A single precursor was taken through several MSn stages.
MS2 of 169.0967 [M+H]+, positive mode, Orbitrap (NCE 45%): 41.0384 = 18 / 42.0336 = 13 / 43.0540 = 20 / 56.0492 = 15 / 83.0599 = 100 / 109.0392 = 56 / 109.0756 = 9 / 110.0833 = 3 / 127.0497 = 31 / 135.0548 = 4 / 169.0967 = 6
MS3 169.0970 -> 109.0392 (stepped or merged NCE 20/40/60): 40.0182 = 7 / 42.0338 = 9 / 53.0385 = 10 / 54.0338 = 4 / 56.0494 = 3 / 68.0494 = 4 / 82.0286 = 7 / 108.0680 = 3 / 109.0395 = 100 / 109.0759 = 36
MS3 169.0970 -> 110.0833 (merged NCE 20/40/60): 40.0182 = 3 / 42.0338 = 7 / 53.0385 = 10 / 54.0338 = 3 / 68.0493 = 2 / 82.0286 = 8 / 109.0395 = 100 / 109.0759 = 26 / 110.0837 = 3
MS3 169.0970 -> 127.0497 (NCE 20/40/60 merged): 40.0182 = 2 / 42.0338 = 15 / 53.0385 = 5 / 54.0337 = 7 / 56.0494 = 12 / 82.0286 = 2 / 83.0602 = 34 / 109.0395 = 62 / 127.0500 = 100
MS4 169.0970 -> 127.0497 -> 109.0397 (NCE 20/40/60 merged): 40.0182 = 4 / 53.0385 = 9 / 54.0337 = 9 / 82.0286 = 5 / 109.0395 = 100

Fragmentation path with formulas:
C8H13N2O2+ -(C3H8O)-> C5H5N2O+
C8H13N2O2+ -(C2H3O2)-> C6H10N2+
C8H13N2O2+ -(C3H6)-> C5H7N2O2+ -(H2O)-> C5H5N2O+
formula	C8H12N2O2
smiles	Cc1[nH]nc(C(C)C)c1C(=O)O
